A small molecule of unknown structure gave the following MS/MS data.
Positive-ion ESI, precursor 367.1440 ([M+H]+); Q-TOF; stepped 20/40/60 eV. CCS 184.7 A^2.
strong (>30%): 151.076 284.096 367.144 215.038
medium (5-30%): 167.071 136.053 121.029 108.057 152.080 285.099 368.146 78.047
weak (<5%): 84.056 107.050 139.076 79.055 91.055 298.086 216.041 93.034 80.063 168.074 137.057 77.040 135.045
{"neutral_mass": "366.1362", "precursor_ion": "C16H23N4O4S+", "formula": "C16H22N4O4S", "rdbe": "8", "smiles": "COc1cc(C)c(S(=O)(=O)N2CCCC2c2nncn2C)cc1OC"}
